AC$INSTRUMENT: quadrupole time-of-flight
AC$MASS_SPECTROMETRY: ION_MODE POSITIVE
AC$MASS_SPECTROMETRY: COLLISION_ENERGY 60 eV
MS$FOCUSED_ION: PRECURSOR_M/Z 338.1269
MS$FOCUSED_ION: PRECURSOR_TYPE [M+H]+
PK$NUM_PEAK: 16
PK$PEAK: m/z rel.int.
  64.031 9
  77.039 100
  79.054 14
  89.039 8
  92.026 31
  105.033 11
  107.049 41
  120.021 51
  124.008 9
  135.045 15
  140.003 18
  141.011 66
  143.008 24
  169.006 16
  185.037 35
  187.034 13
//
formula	C16H20ClN3O3
smiles	COc1cc(CN2CCC(c3nc(C)no3)C2)cc(Cl)c1OC
